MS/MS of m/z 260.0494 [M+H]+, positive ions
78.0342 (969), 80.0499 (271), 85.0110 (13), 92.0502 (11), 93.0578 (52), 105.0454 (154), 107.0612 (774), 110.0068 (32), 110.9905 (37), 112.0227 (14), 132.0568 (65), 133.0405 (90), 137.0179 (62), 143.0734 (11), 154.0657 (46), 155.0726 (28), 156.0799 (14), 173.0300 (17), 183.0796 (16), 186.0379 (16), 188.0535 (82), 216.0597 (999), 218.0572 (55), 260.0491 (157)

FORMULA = C12H9N3O2S
FRAGMENTS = 216.0597 C11H10N3S+; 137.0179 C6H5N2S+; 132.0568 C7H6N3+; 93.0578 C6H7N+; 80.0499 C5H6N+; 78.0342 C5H4N+
SMILES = c1csc(-c2nn(Cc3ccccn3)c(=O)o2)c1
INSTRUMENT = Bruker timsTOF Pro 2
COLLISION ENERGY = 20/40/60 eV combined
CCS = 155.2
